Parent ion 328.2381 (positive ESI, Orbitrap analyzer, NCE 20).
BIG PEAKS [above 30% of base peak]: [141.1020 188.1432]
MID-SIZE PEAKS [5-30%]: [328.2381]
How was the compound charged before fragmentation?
[M+H]+
So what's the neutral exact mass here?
327.2311
Formulas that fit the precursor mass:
C10H27F2N9O (+0.5 ppm), C20H29N3O (-0.7 ppm), C15H29F4N3 (+3.2 ppm); 6 CHNOPSFCl formulas within 5 ppm
Write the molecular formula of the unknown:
C20H29N3O
Q: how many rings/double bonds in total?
8
Which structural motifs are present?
tertiary amine, urea, benzene ring, piperidine, pyrrolidine
Structure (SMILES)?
CN1CCCC(NC(=O)N2C3CCC2CC(c2ccccc2)C3)C1
